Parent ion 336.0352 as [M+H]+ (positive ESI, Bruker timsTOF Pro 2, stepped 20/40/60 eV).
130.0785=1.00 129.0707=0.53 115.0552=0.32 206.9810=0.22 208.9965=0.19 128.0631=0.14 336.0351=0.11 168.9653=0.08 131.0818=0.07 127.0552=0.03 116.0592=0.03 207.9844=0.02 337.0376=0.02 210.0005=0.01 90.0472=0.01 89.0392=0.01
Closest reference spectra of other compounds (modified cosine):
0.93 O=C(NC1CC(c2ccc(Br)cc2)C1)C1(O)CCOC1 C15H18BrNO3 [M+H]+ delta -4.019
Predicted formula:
C14H14BrN3O2
MS2 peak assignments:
208.9965 C10H10Br+; 206.9810 C10H8Br+; 168.9653 C7H6Br+; 130.0785 C10H10+; 129.0707 C10H9+; 128.0631 C10H8+; 127.0552 C10H7+; 115.0552 C9H7+
Connectivity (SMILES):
c1cc(Br)ccc1CC1CN(C(=O)c2noc(C)n2)C1
